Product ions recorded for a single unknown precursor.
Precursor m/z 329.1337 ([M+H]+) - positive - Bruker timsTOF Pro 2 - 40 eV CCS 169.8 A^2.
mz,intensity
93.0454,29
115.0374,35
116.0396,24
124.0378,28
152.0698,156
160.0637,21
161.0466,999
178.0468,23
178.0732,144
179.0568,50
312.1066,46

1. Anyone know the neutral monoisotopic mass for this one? 328.1259
2. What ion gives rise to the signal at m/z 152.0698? C6H9F3N+
3. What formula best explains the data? C13H15F3N6O
4. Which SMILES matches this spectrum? Cc1ccnc2nc(C(=O)N3CC(N)CCC3C(F)(F)F)nn12
5. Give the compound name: 1-{7-methyl-[1,2,4]triazolo[1,5-a]pyrimidine-2-carbonyl}-6-(trifluoromethyl)piperidin-3-amine
